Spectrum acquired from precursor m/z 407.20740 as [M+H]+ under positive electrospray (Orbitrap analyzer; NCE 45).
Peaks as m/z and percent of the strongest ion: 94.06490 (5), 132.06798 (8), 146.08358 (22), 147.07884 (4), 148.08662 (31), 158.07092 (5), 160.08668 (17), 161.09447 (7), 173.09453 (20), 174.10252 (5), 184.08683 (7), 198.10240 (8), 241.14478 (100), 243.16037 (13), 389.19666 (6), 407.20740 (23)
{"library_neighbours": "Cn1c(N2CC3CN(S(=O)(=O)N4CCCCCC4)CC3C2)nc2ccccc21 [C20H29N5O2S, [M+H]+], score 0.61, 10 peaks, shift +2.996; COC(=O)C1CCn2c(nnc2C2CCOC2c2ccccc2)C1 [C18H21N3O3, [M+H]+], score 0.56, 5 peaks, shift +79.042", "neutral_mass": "406.2005", "formula": "C23H26N4O3", "precursor_ion": "C23H27N4O3+", "smiles": "N1(C(=O)COc2ccccc2OC)CC2CN(c3nc4ccccc4n3C)CC2C1"}
